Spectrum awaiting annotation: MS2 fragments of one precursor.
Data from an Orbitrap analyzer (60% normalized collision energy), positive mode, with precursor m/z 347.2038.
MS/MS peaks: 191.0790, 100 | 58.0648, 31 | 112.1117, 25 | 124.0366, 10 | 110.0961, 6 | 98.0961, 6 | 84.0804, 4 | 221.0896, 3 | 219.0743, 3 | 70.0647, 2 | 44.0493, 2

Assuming [M+H]+, what neutral mass results? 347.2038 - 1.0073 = 346.1965 Da.
Taking C16H25F3N4O from the 15 candidates at 5 ppm (-4.4 ppm error, RDBE 5).
Fragment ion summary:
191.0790 C8H10F3N2+, loss of C8H16N2O
112.1117 C7H14N+, loss of C9H12F3N3O
110.0961 C7H12N+, loss of C9H14F3N3O
98.0961 C6H12N+, loss of C10H14F3N3O
58.0648 C3H8N+, loss of C13H18F3N3O
Proposed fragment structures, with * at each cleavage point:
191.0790 *Cc1c(C)nn(CC(F)(F)F)c1C
112.1117 *CC1CCCN(C)C1
110.0961 *CC1CCCN(C)C1
98.0961 *C1CCCN(C)C1
The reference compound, Cc1nn(CC(F)(F)F)c(C)c1CC(=O)NCC1CCCN(C)C1, has the formula C16H25F3N4O.
Because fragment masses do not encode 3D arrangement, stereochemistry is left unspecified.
